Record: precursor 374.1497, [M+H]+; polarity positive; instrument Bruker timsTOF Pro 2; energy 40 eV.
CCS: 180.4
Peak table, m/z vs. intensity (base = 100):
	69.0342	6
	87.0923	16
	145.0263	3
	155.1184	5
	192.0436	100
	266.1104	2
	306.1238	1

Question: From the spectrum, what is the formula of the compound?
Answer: C17H19F4N3O2
Question: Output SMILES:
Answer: O=C(CNc1cc(C(F)(F)F)ccc1F)N1CCN(C(=O)C2CC2)CC1
